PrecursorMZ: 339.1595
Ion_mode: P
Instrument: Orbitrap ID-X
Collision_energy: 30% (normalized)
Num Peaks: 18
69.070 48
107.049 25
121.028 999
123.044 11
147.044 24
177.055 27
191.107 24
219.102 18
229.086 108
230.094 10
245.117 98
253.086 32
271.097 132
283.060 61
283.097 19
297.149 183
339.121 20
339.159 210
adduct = [M+H]+
formula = C21H22O4
fragments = 297.149 C19H21O3+, 271.097 C16H15O4+, 121.028 C7H5O2+
class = Linear 1,3-diarylpropanoids / Chalcones and dihydrochalcones
smiles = C(=C)C(C)(C)c1cc(C=CC(=O)c2ccc(OC)cc2)c(O)cc1O
